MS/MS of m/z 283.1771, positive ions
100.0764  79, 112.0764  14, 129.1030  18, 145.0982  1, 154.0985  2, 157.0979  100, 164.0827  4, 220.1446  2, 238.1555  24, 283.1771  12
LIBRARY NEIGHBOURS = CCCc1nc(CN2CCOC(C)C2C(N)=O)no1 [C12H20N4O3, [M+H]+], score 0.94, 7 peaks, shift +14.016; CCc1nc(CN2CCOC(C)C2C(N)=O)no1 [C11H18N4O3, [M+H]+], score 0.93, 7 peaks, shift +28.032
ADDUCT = [M+H]+
NEUTRAL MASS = 282.1692
FORMULA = C13H22N4O3
DIAGNOSTIC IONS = 100.0764 = methylene-morpholinium
GROUPS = amide, tertiary amine, morpholine
SMILES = CC1OCCN(Cc2noc(C(C)(C)C)n2)C1C(N)=O
INSTRUMENT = Bruker timsTOF Pro 2
COLLISION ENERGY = 20 eV
CCS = 167.6
